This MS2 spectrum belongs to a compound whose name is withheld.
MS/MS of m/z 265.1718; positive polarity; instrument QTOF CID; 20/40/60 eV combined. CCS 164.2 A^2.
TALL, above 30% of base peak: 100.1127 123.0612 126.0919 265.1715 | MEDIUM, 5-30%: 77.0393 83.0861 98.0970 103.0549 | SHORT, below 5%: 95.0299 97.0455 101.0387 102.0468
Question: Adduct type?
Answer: [M+H]+
Question: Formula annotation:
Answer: C15H21FN2O
Question: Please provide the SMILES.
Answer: Cc1ccc(CNC(=O)N2CCCCC2C)cc1F
Question: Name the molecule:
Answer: N-[(3-fluoro-4-methylphenyl)methyl]-2-methylpiperidine-1-carboxamide
